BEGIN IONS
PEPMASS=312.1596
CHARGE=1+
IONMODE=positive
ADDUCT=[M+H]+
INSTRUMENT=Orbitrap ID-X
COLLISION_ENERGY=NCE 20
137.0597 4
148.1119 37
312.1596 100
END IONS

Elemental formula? C19H21NO3. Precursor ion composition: C19H22NO3+. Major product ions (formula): 148.1119 C10H14N+, 137.0597 C8H9O2+. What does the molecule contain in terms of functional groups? amide; phenol; methoxy; benzene ring; pyrrolidine. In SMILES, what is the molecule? COc1cc(CC(=O)N2CCC(c3ccccc3)C2)ccc1O.
